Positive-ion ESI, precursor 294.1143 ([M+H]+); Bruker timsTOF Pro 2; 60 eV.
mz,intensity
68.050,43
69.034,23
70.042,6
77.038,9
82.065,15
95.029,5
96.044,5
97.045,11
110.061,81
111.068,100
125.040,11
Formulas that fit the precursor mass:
C15H16FNO4 (+2.3 ppm), C13H18F3NOS (+3.1 ppm), C13H13F2N5O (-6.1 ppm), C10H16F5NO3 (+6.8 ppm), C12H20FNO4S (-9.2 ppm); 29 CHNOPSFCl formulas within 10 ppm
Assigned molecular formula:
C15H16FNO4
Precursor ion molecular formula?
C15H17FNO4+
Telltale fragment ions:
77.038 = phenyl
Annotation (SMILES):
COC(=O)c1cc(F)c(C)c(OCc2nc(C)c(C)o2)c1
